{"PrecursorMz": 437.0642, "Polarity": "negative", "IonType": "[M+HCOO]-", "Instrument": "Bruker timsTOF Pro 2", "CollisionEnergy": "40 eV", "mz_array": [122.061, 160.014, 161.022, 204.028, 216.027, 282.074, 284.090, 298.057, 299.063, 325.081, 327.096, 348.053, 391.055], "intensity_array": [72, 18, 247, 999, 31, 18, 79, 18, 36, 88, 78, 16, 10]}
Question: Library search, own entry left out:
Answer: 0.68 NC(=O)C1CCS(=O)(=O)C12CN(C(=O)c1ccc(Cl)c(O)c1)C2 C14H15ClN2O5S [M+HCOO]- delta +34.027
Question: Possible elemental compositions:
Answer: C15H15F3N2O5S (+1.6 ppm), C18H20ClF3S2 (+3.3 ppm), C10H22Cl2N6O2S2 (+9.5 ppm); 220 CHNOPSFCl formulas within 10 ppm
Question: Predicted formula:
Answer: C15H15F3N2O5S
Question: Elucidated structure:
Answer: NC(=O)C1CCS(=O)(=O)C12CN(C(=O)c1cc(O)cc(C(F)(F)F)c1)C2
Question: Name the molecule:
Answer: 2-[3-hydroxy-5-(trifluoromethyl)benzoyl]-5,5-dioxo-5lambda6-thia-2-azaspiro[3.4]octane-8-carboxamide
